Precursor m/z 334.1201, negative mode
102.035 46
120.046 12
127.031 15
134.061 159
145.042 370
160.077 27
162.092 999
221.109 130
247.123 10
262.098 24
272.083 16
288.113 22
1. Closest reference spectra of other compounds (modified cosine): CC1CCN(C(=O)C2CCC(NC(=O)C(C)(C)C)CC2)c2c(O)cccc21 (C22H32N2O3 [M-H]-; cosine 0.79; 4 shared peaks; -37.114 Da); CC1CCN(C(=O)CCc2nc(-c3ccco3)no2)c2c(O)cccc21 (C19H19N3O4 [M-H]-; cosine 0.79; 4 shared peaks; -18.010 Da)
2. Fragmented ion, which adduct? [M-H]-
3. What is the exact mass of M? 335.1270
4. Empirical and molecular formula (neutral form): C19H17N3O3
5. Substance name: 4-(8-hydroxy-4-methyl-1,2,3,4-tetrahydroquinoline-1-carbonyl)-1,2-dihydrophthalazin-1-one
6. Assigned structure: CC1CCN(C(=O)c2n[nH]c(=O)c3ccccc23)c2c(O)cccc21
7. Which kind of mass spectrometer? Bruker timsTOF Pro 2
8. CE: 40 eV
9. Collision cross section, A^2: 176.8
